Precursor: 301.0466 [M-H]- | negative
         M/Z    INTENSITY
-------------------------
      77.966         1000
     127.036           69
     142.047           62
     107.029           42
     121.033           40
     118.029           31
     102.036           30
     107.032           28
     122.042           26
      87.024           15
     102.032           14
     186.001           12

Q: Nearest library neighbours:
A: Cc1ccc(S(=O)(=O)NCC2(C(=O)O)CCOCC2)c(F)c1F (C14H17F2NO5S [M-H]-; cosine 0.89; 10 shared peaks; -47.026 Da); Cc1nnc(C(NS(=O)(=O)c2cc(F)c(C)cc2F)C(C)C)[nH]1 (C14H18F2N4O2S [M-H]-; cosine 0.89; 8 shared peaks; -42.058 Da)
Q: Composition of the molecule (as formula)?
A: C12H12F2N2O3S
Q: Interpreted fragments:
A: 127.036 C7H5F2-; 77.966 NO2S-
Q: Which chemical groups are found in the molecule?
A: sulfonamide; benzene ring; aryl fluoride
Q: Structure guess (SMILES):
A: Cc1ccc(S(=O)(=O)NCCc2cnoc2)c(F)c1F
Q: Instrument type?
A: Bruker timsTOF Pro 2
Q: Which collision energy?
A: 60 eV
Q: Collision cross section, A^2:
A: 160.1
